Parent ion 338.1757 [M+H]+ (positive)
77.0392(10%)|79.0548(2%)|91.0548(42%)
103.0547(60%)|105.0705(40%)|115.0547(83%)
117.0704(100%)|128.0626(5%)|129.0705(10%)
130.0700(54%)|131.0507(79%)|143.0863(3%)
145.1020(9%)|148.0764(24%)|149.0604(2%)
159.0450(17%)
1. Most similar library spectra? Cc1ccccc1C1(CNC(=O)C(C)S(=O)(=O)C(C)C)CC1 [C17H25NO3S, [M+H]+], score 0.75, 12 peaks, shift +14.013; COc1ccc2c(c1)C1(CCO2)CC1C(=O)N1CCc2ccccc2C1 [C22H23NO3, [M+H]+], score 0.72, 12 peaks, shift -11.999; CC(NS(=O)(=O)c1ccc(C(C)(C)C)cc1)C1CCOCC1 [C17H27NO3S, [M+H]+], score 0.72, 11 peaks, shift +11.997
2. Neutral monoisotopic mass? 337.1678
3. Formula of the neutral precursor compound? C21H23NO3
4. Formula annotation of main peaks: 159.0450 C10H7O2+, 148.0764 C9H10NO+, 131.0507 C9H7O+, 117.0704 C9H9+, 115.0547 C9H7+, 105.0705 C8H9+, 103.0547 C8H7+, 91.0548 C7H7+
5. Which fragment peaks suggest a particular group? 91.0548 = benzyl/tropylium; 77.0392 = phenyl
6. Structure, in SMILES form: Cc1ccccc1C1(NC(=O)CCc2ccccc2C(=O)O)CCC1
7. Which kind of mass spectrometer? Bruker timsTOF Pro 2
8. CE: 60 eV
9. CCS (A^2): 177.1
